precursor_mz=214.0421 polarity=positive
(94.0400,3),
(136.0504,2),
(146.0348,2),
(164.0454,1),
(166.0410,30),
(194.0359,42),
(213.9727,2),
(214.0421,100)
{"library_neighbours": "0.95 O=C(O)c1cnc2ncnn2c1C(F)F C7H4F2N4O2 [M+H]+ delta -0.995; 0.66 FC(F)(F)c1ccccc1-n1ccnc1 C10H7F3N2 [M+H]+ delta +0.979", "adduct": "[M+H]+", "formula": "C8H5F2N3O2", "rdbe": "7", "smiles": "O=C(O)c1cnc2ccnn2c1C(F)F", "instrument": "Orbitrap ID-X", "collision_energy": "20% (normalized)"}
